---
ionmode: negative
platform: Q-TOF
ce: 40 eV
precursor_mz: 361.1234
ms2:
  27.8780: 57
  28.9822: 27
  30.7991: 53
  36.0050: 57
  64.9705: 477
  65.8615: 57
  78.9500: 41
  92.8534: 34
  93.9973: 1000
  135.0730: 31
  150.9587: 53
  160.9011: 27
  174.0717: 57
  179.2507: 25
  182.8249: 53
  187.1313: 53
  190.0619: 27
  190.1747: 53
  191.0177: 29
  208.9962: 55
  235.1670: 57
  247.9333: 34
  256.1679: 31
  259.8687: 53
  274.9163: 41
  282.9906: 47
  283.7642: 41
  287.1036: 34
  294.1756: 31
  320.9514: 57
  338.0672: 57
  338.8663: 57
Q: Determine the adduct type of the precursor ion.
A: [M-H]-
Q: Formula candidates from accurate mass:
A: C18H22N2O4S (+1.8 ppm), C14H22N2O9 (-5.1 ppm), C14H18N8O2S (+9.2 ppm); 103 CHNOPSFCl formulas within 10 ppm
Q: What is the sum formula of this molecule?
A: C18H22N2O4S
Q: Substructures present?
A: amide, sulfonamide, benzene ring, furan
Q: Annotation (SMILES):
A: Cc1cccc(C2(NC(=O)c3coc(S(=O)(=O)NC)c3)CCCC2)c1
